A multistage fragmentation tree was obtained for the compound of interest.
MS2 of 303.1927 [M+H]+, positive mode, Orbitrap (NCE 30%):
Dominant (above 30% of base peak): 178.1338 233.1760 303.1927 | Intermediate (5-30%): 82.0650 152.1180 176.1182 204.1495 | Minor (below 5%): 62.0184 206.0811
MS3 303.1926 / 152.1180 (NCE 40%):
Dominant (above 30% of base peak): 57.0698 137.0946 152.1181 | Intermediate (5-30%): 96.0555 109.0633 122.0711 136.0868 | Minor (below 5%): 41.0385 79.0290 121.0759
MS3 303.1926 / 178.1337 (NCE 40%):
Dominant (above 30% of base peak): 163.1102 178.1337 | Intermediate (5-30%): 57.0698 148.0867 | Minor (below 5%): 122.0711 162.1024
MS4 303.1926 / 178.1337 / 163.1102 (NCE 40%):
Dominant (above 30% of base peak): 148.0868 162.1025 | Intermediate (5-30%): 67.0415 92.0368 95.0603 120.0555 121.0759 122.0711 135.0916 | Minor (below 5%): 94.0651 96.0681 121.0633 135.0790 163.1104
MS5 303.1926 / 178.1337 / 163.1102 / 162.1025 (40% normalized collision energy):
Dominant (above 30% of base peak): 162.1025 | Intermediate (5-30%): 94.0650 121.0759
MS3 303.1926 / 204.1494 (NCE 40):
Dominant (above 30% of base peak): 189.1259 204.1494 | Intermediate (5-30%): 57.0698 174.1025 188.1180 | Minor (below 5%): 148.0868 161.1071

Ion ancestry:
C15H23N6O+, minus C7H9N3O gives C8H14N3+
C15H23N6O+, minus C5H7N3O gives C10H16N3+, minus CH3 gives C9H13N3+, minus H gives C9H12N3+
C15H23N6O+, minus C3H5N3O gives C12H18N3+
Elemental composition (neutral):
C15H22N6O
Proposed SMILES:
CC(C)(C)c1ccc(N2CCN(Cc3ncon3)CC2)nn1
